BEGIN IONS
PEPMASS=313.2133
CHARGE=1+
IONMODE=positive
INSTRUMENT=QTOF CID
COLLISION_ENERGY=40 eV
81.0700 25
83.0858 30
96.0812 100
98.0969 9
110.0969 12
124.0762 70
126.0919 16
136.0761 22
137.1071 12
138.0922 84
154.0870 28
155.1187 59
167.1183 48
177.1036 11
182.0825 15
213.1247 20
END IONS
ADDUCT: [M+H]+
NEUTRAL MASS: 312.2049
FORMULA: C16H28N2O4
GROUPS: amide; alcohol; piperidine
SMILES: O(CC(=O)N1CCCC(O)(CC(=O)NC)C1)CC1CCCC1
